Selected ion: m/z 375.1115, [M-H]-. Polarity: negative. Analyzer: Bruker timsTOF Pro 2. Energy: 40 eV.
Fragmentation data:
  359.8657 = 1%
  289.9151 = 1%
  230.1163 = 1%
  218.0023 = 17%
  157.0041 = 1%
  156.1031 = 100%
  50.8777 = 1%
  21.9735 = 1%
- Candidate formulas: C19H21ClN2O4 (-0.6 ppm), C19H24Cl2F2O (+4.1 ppm), C13H13FN10O3 (+8.4 ppm), C20H19ClF2N2O (+9.0 ppm), C14H18F6N2O3 (-9.0 ppm); 130 CHNOPSFCl formulas within 10 ppm
- Elemental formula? C19H21ClN2O4
- Fragment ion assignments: 218.0023 C11H5ClNO2-; 156.1031 C8H14NO2-
- Assigned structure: O=C(O)CCC1CCCN(C(=O)Cc2coc(-c3ccc(Cl)cc3)n2)C1
